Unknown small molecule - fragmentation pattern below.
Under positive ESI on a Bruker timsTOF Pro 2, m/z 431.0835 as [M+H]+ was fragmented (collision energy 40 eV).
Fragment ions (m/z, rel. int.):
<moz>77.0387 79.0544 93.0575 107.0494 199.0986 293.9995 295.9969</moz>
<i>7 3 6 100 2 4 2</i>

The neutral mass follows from [M+H]+ as 431.0835 - 1.0073 = 430.0762 Da.
Q: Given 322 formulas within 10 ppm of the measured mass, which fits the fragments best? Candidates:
C14H10F4N8O4 +0.3 ppm, 100%
C18H14N4O9 +0.3 ppm, 100%
C21H19ClN2O4S +1.9 ppm, 100%
Fragment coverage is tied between C21H19ClN2O4S and C18H14N4O9; the assignment is C21H19ClN2O4S (+1.9 ppm, RDBE 13).
Main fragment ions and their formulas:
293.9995 C13H9ClNO3S+, loss of C8H11NO
107.0494 C7H7O+, loss of C14H13ClN2O3S
93.0575 C6H7N+, loss of C15H13ClNO4S
77.0387 C6H5+, loss of C15H15ClN2O4S; phenyl
The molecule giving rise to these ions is CN(Cc1cccc(O)c1)C(=O)c1cc(S(=O)(=O)Nc2ccccc2)ccc1Cl (C21H19ClN2O4S).
